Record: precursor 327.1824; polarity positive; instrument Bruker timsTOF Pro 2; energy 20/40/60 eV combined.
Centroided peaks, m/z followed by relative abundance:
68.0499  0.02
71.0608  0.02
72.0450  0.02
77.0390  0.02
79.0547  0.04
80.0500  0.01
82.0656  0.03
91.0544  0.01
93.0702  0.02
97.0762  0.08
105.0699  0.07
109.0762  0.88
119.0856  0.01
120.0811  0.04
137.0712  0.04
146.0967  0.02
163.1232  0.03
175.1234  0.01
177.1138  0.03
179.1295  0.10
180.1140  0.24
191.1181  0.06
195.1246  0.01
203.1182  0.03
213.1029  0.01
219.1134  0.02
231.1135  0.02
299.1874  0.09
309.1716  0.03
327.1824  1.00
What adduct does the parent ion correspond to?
[M+H]+
What's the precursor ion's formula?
C18H23N4O2+
Which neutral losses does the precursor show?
CO (carbon monoxide) to 299.1874
Which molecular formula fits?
C18H22N4O2
Inferred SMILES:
Cc1cccc(C2C(=O)NCCN2C(=O)Cn2nc(C)cc2C)c1
